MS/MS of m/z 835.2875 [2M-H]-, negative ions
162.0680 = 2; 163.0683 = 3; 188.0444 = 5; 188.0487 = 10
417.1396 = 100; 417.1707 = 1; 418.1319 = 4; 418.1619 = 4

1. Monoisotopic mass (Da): 418.1463
2. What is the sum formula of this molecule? C23H22N4O2S
3. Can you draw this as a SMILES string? Cc1ccc(Sc2ccc(NC(=O)Cc3c(C)[nH]c4ccnn4c3=O)cc2)c(C)c1
4. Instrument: Bruker timsTOF Pro 2
5. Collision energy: 20/40/60 eV combined
6. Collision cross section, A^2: 279.9
